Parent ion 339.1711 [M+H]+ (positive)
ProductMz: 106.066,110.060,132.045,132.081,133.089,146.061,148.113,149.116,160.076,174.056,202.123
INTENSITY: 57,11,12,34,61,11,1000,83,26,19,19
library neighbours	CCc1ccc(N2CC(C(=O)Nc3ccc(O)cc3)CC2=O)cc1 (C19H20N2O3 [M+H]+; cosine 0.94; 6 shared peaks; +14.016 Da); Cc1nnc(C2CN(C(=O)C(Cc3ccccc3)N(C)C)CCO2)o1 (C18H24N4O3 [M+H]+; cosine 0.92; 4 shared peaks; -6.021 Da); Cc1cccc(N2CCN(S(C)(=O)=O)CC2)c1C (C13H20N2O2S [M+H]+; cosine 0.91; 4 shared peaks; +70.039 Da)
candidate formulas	C20H22N2O3 (+2.3 ppm), C10H23FN8O2S (-3.1 ppm), C12H26N4O5S (+4.2 ppm); 45 CHNOPSFCl formulas within 10 ppm
formula	C20H22N2O3
fragments	148.113 C10H14N+; 133.089 C9H11N+; 106.066 C7H8N+
smiles	CC(C)c1cccc(N2CC(C(=O)Nc3ccccc3O)CC2=O)c1
instrument	Bruker timsTOF Pro 2
collision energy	40 eV
ccs	189.2
